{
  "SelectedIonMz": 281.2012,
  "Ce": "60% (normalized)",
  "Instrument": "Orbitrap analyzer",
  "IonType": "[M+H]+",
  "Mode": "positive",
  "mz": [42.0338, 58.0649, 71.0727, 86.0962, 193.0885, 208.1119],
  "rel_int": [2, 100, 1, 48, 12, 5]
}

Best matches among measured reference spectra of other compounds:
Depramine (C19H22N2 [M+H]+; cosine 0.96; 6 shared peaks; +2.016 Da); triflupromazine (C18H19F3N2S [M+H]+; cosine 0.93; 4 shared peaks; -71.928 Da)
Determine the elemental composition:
C19H24N2
Any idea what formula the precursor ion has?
C19H25N2+
For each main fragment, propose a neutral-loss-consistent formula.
208.1119 C15H14N+, 193.0885 C14H11N+, 86.0962 C5H12N+, 58.0649 C3H8N+
Translate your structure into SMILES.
CN(C)CCCN1c2ccccc2CCc2ccccc21
Identify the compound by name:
imipramine
